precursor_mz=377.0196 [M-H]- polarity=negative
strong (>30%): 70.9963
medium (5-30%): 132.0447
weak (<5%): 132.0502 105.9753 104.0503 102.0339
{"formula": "C17H15ClN2O2S2", "fragments": "132.0447 C8H6NO-", "smiles": "n1c(-c2ccc(Cl)s2)sc(C(=O)NCc2cccc(CO)c2)c1C", "instrument": "Bruker timsTOF Pro 2", "collision_energy": "60 eV", "ccs": "195.7"}
